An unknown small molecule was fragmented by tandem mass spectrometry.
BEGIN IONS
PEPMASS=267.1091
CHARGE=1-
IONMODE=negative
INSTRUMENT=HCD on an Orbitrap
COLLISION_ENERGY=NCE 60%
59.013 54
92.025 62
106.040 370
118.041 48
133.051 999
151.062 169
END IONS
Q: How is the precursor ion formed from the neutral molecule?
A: [M-H]-
Q: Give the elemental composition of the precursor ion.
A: C11H15N4O4-
Q: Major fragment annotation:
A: 151.062 C6H7N4O-; 118.041 C6H4N3-; 106.040 C5H4N3-; 92.025 C4H2N3-; 59.013 C2H3O2-
Q: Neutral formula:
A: C11H16N4O4
Q: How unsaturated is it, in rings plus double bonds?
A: 6
Q: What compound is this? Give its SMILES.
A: OCC1OC(n2cnc3c2NC=NCC3O)CC1O
Q: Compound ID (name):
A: pentostatin
Q: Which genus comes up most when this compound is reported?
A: Streptomyces
